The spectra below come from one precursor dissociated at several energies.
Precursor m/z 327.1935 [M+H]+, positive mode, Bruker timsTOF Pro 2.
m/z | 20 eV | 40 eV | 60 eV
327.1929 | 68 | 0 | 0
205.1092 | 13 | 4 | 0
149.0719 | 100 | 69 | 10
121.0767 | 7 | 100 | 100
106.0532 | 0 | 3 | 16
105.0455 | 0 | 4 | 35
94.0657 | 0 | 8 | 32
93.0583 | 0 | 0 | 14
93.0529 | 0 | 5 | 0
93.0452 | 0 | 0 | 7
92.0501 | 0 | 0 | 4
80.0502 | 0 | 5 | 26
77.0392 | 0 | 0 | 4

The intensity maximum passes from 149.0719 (C8H9N2O+) at low energy to 121.0767 (C7H9N2+) at high energy.
Identify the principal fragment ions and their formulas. 205.1092 C10H13N4O+, 149.0719 C8H9N2O+, 121.0767 C7H9N2+, 106.0532 C6H6N2+, 105.0455 C6H5N2+, 94.0657 C6H8N+, 93.0583 C6H7N+, 80.0502 C5H6N+. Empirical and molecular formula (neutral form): C17H22N6O. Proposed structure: O=C(c1cnn(C)c1C1CC1)N1CCCC(c2ccnc(N)n2)C1. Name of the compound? 4-[1-(5-cyclopropyl-1-methyl-1H-pyrazole-4-carbonyl)piperidin-3-yl]pyrimidin-2-amine.
